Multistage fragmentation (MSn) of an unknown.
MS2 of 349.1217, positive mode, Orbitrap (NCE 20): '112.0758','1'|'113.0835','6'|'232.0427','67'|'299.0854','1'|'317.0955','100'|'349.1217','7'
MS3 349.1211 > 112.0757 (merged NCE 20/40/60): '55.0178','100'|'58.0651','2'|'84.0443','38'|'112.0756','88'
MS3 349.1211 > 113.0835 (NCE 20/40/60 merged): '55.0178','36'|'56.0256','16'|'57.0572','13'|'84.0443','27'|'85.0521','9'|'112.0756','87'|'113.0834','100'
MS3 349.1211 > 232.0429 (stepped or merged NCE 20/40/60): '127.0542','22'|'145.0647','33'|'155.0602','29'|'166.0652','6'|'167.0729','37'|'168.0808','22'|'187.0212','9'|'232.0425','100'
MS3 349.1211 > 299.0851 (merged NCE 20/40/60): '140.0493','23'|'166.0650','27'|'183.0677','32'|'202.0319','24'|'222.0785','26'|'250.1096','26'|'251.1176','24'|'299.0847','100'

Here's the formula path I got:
C17H21N2O4S+ -(C11H11NO3S)-> C6H10NO+
C17H21N2O4S+ -(C11H10NO3S)-> C6H11NO+
C17H21N2O4S+ -(C5H11NO2)-> C12H10NO2S+
C17H21N2O4S+ -(CH6O2)-> C16H15N2O2S+
ADDUCT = [M+H]+
FORMULA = C17H20N2O4S
SMILES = COCCCNC(=O)C(C)N1c2cccc3cccc(c23)S1(=O)=O
